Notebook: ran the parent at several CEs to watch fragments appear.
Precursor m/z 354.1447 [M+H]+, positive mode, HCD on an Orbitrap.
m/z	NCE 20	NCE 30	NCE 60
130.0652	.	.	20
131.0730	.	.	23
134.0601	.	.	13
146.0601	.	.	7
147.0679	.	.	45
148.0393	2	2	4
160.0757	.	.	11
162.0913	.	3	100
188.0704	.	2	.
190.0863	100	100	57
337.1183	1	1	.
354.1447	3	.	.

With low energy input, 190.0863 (C11H12NO2+) is the prominent product ion; with high energy input, 162.0913 (C10H12NO+) is.
Fragments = 190.0863 C11H12NO2+; 162.0913 C10H12NO+; 160.0757 C10H10NO+; 147.0679 C9H9NO+; 134.0601 C8H8NO+; 131.0730 C9H9N+; 130.0652 C9H8N+
Formula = C19H19N3O4
Smiles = COc1cccc(N2CC(NC(=O)c3cccc(C(N)=O)c3)CC2=O)c1
